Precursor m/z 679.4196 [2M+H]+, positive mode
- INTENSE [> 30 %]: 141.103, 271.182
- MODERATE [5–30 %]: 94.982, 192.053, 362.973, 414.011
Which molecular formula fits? C19H25N5O
Annotated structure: c1ncnn1CC(C)NC(=O)N(C1CC1)C1CCCc2ccccc21
Name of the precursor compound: 1-cyclopropyl-1-(1,2,3,4-tetrahydronaphthalen-1-yl)-3-[1-(1H-1,2,4-triazol-1-yl)propan-2-yl]urea
Instrument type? Bruker timsTOF Pro 2
CE: 40 eV
Collision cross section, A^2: 240.0
